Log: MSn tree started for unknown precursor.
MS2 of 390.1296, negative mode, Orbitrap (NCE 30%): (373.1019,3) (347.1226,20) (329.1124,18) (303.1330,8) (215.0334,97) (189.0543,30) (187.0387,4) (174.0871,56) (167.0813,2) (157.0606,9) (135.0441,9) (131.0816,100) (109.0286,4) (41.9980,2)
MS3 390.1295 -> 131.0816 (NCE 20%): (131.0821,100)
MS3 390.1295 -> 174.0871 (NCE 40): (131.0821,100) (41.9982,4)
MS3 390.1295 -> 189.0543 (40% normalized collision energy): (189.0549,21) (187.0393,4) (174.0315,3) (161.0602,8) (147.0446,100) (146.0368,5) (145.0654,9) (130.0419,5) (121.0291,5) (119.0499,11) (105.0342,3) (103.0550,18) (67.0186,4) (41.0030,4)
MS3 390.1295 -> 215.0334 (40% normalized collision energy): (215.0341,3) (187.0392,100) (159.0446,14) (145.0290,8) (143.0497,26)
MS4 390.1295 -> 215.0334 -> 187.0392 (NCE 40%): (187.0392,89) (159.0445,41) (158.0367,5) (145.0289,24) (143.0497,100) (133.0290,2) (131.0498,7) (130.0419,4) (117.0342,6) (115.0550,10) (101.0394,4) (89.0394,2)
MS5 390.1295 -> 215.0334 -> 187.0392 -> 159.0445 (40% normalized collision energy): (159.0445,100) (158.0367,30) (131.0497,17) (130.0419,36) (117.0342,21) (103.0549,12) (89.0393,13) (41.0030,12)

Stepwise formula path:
C18H20N3O7- -(C13H9NO5)-> C5H11N2O2-
C18H20N3O7- -(C12H8O4)-> C6H12N3O3-
- Adduct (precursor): [M-H]-
- Formula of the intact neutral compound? C18H21N3O7
- Compound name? EiM07-20341
- Structure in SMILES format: Cc1c(CC(=O)NC(CCCNC(N)=O)C(=O)O)c(=O)oc2cc(O)ccc12
